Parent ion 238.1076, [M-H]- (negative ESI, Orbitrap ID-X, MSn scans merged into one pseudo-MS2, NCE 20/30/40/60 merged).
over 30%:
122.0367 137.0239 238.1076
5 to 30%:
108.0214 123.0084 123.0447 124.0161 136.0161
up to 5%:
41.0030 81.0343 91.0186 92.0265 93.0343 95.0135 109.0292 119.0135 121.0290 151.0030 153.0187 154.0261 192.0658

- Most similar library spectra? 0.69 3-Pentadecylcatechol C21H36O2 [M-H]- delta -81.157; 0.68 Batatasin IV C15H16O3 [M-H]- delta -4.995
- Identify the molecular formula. C12H17NO4
- Exercise: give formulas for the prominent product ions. 123.0447 C7H7O2-; 122.0367 C7H6O2-; 121.0290 C7H5O2-; 108.0214 C6H4O2-; 95.0135 C5H3O2-; 93.0343 C6H5O-
- Class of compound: Benzene and substituted derivatives / Phenethylamines
- Propose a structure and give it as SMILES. CCOC(=O)C(C)(N)Cc1ccc(O)c(O)c1
- Name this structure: Methyldopate
